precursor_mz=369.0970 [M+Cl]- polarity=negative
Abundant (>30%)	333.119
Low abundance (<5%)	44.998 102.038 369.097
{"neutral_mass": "334.1264", "candidate_formulas": "C11H14F4N8 (-0.5 ppm), C15H24ClFN2OS (-1.8 ppm), C16H19FN4OS (+3.7 ppm), C12H19FN4O6 (-3.8 ppm); 31 CHNOPSFCl formulas within 5 ppm", "formula": "C16H19FN4OS", "smiles": "c1cc(NC(=O)N2CCSCC2)cc(F)c1-n1nc(C)cc1C", "instrument": "Orbitrap ID-X", "collision_energy": "NCE 15"}
